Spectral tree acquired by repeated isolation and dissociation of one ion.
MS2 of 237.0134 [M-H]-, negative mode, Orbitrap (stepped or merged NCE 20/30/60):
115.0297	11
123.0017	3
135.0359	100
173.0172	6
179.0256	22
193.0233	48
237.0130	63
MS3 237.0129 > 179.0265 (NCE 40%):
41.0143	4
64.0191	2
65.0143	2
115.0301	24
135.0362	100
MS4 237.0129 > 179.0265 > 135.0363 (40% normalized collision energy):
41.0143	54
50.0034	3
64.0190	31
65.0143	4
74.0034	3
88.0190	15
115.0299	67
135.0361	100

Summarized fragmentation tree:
C10H6FN2O2S- -(C2H2S)-> C8H4FN2O2- -(CO2)-> C7H4FN2-
{"formula": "C10H7FN2O2S", "name": "2-fluoro-4-[(1,3-thiazol-2-yl)amino]benzoic acid", "smiles": "O=C(O)c1ccc(Nc2nccs2)cc1F"}
